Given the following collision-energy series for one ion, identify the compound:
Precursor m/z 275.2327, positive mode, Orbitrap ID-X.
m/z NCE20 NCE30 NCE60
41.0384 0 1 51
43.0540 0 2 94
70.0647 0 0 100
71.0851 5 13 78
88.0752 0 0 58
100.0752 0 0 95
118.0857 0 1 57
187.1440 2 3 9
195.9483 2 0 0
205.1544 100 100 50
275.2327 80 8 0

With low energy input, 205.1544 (C9H21N2O3+) is the prominent product ion; with high energy input, 70.0647 (C4H8N+) is.
ADDUCT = [M+H]+
FRAGMENTS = 205.1544 C9H21N2O3+, 118.0857 C5H12NO2+, 100.0752 C5H10NO+, 88.0752 C4H10NO+, 71.0851 C5H11+, 70.0647 C4H8N+, 43.0540 C3H7+, 41.0384 C3H5+
FORMULA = C14H30N2O3
SMILES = CCC(C)(C)OCC(O)CN1CCN(CCO)CC1
